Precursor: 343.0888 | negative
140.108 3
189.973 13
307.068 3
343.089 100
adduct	[M-H]-
candidate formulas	C15H21ClN2O3S (-0.2 ppm), C22H17O2P (-1.6 ppm), C14H10F2N8O (+4.4 ppm); 49 CHNOPSFCl formulas within 5 ppm
formula	C15H21ClN2O3S
smiles	CC1CCN(C(=O)CCNS(=O)(=O)c2ccc(Cl)cc2)CC1
instrument	Orbitrap ID-X
collision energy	20% (normalized)
